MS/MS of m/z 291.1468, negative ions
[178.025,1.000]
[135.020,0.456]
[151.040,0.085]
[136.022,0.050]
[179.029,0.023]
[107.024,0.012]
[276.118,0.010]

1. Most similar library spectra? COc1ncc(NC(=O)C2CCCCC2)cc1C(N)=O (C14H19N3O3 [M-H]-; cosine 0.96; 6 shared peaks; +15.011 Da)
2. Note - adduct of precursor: [M-H]-
3. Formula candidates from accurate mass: C14H20N4O3 (+1.8 ppm), C14H28O2S2 (+3.4 ppm), C8H21N8O2P (+5.4 ppm), C14H20F4N2 (-7.5 ppm), C11H24N4O3S (-9.7 ppm); 14 CHNOPSFCl formulas within 10 ppm
4. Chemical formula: C14H20N4O3
5. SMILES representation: COc1ncc(NC(=O)C2CCCC(N)C2)cc1C(N)=O
6. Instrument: Bruker timsTOF Pro 2
7. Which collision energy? 40 eV
8. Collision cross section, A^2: 176.5
